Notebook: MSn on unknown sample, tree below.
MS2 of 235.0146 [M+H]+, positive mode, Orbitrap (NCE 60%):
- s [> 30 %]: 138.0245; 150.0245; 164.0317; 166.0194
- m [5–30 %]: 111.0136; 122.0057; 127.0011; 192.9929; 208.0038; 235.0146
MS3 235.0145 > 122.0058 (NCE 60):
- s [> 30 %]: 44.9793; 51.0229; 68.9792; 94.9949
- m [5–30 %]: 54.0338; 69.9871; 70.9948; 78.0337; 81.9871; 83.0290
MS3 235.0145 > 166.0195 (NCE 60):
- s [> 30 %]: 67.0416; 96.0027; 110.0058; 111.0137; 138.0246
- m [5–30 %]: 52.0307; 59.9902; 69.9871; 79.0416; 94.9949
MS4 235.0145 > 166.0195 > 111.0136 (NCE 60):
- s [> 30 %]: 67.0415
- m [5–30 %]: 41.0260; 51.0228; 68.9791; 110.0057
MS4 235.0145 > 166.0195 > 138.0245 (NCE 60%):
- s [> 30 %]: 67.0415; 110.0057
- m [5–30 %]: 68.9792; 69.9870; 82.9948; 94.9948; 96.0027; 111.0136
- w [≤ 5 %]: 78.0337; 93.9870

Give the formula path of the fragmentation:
C8H6F3N2OS+ -(C2H2F3NO)-> C6H4NS+
C8H6F3N2OS+ -(CF3)-> C7H6N2OS+ -(C2HNO)-> C5H5NS+
C8H6F3N2OS+ -(CF3)-> C7H6N2OS+ -(CO)-> C6H6N2S+
Q: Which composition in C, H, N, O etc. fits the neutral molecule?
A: C8H5F3N2OS
Q: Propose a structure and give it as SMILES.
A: Nc1nc2ccc(OC(F)(F)F)cc2s1
Q: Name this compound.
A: riluzole
